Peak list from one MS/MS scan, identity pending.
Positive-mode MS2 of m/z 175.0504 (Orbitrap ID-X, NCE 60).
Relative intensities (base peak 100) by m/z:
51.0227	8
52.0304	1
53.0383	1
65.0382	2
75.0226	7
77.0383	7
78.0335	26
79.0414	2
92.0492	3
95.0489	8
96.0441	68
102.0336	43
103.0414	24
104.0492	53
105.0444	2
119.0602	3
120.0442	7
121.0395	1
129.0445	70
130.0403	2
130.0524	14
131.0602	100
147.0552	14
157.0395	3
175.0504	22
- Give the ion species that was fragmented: [M+H]+
- Identify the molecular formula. C9H6N2O2
- Common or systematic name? 1,6-naphthyridine-4-carboxylic acid
- Any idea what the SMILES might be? O=C(O)c1ccnc2ccncc12
